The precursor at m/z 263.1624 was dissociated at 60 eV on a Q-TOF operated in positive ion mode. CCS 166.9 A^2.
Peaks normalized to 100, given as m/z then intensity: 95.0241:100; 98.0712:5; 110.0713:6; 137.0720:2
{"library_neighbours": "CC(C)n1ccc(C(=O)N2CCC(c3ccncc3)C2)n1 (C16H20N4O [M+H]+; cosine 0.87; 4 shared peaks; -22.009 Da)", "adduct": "[M+H]+", "formula": "C12H18N6O", "fragments": "110.0713 C5H8N3+, 98.0712 C4H8N3+, 95.0241 C4H3N2O+", "smiles": "Cc1nnc(CNC(=O)c2ccn(C(C)C)n2)n1C"}
